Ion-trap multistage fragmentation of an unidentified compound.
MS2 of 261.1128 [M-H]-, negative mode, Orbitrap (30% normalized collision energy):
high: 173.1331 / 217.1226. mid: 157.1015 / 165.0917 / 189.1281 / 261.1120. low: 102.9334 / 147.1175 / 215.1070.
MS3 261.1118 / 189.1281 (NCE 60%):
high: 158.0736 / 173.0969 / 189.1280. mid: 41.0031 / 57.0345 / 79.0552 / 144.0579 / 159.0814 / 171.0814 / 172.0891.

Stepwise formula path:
C15H17O4-, minus C2O3 gives C13H17O-
What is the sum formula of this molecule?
C15H18O4
Which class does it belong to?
Lipids and lipid-like molecules > Prenol lipids > Terpene lactones
Suggested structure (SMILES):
C=C1C(=O)OCC2C(C(=O)O)=CC3CC(C)(C)CC132
Assigned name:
pentalenolactone E
